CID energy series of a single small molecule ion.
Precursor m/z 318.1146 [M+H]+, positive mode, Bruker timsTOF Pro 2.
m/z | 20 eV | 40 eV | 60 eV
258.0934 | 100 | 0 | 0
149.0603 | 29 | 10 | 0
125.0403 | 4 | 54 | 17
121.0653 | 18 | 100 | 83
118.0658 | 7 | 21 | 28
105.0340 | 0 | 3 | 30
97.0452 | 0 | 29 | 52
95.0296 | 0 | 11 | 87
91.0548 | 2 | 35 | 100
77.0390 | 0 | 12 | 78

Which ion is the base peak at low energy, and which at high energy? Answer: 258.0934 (C15H13FNO2+) and 91.0548 (C7H7+), respectively.
MS2 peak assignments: 258.0934 C15H13FNO2+; 125.0403 C7H6FO+; 121.0653 C8H9O+; 105.0340 C7H5O+; 97.0452 C6H6F+; 95.0296 C6H4F+; 91.0548 C7H7+; 77.0390 C6H5+
Chemical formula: C17H16FNO4
Structure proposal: COC(=O)C(NC(=O)COc1ccccc1F)c1ccccc1
